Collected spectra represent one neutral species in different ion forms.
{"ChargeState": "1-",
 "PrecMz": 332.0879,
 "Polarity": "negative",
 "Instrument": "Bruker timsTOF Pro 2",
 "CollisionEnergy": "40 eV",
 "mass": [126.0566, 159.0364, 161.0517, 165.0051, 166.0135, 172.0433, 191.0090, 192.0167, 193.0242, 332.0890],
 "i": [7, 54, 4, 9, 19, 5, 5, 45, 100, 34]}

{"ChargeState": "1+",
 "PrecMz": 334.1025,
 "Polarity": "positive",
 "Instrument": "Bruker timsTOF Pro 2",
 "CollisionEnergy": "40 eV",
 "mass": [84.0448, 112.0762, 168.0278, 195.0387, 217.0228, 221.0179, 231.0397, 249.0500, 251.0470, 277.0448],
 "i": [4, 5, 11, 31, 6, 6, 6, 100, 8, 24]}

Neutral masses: 333.0952 from 332.0879 as [M-H]-; 333.0952 from 334.1025 as [M+H]+.
From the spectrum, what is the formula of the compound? C16H16FN3O2S. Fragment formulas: from the [M+H]+ precursor, 277.0448 C13H10FN2O2S+; 249.0500 C12H10FN2OS+; 231.0397 C12H8FN2S+; 221.0179 C10H6FN2OS+; 195.0387 C9H8FN2S+. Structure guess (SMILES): CCN1CC(C(=O)Nc2scnc2-c2ccc(F)cc2)CC1=O.
